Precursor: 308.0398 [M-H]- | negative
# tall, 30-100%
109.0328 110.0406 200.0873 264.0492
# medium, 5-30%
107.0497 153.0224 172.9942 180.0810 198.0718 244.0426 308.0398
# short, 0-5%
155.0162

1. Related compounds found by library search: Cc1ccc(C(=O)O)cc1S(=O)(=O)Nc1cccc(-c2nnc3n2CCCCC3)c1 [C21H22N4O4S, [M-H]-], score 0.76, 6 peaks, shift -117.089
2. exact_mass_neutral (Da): 309.0471
3. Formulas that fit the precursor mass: C14H12FNO4S (-0.1 ppm), C8H12ClN5O6 (-1.7 ppm), C7H18ClFN3O3PS (-2.7 ppm), C9H16ClN5OS2 (-4.5 ppm); 32 CHNOPSFCl formulas within 5 ppm
4. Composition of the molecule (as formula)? C14H12FNO4S
5. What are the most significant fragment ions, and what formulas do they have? 264.0492 C13H11FNO2S-; 155.0162 C7H7O2S-; 110.0406 C6H5FN-
6. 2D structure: Cc1cccc(S(=O)(=O)Nc2ccc(C(=O)O)c(F)c2)c1
7. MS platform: Orbitrap ID-X
8. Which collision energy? NCE 45%
